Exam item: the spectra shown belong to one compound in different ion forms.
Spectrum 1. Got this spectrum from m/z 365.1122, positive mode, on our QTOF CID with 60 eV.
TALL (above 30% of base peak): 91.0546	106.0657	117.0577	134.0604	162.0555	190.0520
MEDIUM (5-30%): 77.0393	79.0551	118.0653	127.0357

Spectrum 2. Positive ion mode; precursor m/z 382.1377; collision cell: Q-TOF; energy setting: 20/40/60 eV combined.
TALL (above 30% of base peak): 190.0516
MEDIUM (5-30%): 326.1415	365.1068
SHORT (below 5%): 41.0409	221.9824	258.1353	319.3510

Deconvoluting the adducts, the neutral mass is 364.1049 from 365.1122 as [M+H]+; 364.1039 from 382.1377 as [M+NH4]+.
Formula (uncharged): C18H15F3N2O3. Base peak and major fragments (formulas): from the [M+H]+ precursor, 162.0555 C9H8NO2+; 134.0604 C8H8NO+; 118.0653 C8H8N+; 117.0577 C8H7N+. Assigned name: N-(2,2-difluoroethyl)-N-(4-fluorophenyl)-3-(2-oxo-1,3-oxazolidin-3-yl)benzamide. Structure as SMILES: O=C1OCCN1c1cccc(C(=O)N(CC(F)F)c2ccc(F)cc2)c1.
